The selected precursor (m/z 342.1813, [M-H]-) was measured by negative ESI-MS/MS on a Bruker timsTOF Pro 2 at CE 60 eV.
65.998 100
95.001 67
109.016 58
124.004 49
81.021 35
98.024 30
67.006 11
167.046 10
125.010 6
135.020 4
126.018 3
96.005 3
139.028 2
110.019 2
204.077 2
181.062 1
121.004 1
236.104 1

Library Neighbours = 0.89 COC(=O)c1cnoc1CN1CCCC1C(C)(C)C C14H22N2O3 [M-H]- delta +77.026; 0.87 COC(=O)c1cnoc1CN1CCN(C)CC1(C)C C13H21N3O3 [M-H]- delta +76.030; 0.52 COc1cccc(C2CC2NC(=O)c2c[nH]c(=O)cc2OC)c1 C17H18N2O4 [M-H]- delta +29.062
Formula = C19H25N3O3
Fragments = 124.004 C5H2NO3-, 109.016 C5H3NO2-, 95.001 C4HNO2-, 81.021 C4H3NO-, 65.998 C3NO-
Smiles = COC(=O)c1cnoc1CN1CCC(C)N(Cc2ccccc2)CC1
